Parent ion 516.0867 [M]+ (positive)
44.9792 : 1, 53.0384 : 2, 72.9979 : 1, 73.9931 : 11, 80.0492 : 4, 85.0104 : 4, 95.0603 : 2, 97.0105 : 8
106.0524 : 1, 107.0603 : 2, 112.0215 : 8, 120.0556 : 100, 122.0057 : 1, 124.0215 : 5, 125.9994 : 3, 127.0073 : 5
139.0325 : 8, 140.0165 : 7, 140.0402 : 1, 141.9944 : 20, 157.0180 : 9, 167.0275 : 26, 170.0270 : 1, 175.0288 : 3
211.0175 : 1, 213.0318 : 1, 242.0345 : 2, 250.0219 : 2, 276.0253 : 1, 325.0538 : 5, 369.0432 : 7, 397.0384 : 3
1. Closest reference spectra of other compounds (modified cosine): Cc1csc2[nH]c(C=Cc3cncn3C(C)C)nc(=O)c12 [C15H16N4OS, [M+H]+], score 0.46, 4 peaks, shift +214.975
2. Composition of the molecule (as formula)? C19H18N9O5S2+
3. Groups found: carboxylic acid; amide; lactam; thioether; imidazole
4. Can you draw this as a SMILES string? CON=C(C(=O)NC1C(=O)N2C(C(=O)O)=C(C[n+]3ccn4ncccc43)CSC12)c1nsc(N)n1
5. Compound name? Cefozopran
6. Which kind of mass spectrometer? Orbitrap ID-X
7. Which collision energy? NCE 15/20/60 merged
